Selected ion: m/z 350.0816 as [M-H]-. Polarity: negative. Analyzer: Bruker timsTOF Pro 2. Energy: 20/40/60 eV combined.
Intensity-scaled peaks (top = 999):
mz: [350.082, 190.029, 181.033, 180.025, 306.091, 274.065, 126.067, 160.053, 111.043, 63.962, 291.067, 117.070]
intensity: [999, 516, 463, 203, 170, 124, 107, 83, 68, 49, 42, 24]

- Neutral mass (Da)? 351.0889
- Annotated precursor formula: C15H16N3O5S-
- Write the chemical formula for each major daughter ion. 306.091 C14H16N3O3S-, 274.065 C13H12N3O2S-, 190.029 C5H8N3O3S-, 181.033 C9H9O2S-, 126.067 C5H8N3O-
- Annotation, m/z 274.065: C13H12N3O2S-
- Neutral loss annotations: CO2 (carbon dioxide) to 306.091
- Deduce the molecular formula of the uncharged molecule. C15H17N3O5S
- Equivalents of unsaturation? 9
- List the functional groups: carboxylic acid, methoxy, sulfonamide, benzene ring, pyrazole
- Tentative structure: COc1nn(C)cc1NS(=O)(=O)c1cc(C(=O)O)cc2c1CCC2
